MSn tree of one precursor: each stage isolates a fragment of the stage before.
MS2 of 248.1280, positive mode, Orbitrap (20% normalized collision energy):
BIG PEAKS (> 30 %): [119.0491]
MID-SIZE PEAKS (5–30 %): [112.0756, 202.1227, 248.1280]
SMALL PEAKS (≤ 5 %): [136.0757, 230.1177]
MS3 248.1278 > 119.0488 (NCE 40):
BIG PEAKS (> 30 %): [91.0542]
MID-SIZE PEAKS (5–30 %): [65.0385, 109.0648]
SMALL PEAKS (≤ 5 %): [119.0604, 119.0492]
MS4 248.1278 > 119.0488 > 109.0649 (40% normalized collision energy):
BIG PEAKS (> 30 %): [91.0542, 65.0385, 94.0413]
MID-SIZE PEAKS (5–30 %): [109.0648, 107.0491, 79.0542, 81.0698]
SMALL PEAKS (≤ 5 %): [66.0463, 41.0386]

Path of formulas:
C14H18NO3+ -(C6H11NO2)-> C8H7O+
Fragmented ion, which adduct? [M+H]+
Formula: C14H17NO3
Structural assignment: Cc1cccc(C(=O)NC2CCC(C(=O)O)C2)c1
Identify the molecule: 3-(3-methylbenzamido)cyclopentane-1-carboxylic acid
